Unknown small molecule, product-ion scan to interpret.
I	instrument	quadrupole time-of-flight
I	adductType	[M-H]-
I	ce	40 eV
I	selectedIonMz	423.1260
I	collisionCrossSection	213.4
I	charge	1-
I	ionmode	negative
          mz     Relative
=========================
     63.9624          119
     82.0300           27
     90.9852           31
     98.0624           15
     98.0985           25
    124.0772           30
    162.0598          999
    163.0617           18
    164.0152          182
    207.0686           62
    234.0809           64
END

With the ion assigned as [M-H]-, the free molecule has mass 423.1260 + 1.0073 = 424.1333.
Candidate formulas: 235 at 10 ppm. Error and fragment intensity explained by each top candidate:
C18H25N4O4PS -0.3 ppm, 100%
C19H25ClN4O3S -0.7 ppm, 100%
C17H21FN6O4S +0.9 ppm, 100%
C19H25ClN4O3S and C18H25N4O4PS tie on the fragments. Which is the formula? C19H25ClN4O3S (-0.7 ppm, RDBE 9).
Breaking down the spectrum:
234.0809 C12H13ClN3-, loss of C7H11NO3S
207.0686 C11H12ClN2-, loss of C8H12N2O3S
162.0598 C6H12NO2S-, loss of C13H12ClN3O
90.9852 C2H3O2S-, loss of C17H21ClN4O
63.9624 O2S-, loss of C19H24ClN4O
Fragments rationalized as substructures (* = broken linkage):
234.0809 *Nc1cnn(-c2ccc(Cl)cc2)c1C(C)C
162.0598 *N1CCS(=O)(=O)CC(C)C1
Identified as N-[1-(4-chlorophenyl)-5-(propan-2-yl)-1H-pyrazol-4-yl]-6-methyl-1,1-dioxo-1lambda6,4-thiazepane-4-carboxamide (C19H25ClN4O3S); SMILES: n1(-c2ccc(Cl)cc2)ncc(NC(=O)N2CCS(=O)(=O)CC(C)C2)c1C(C)C
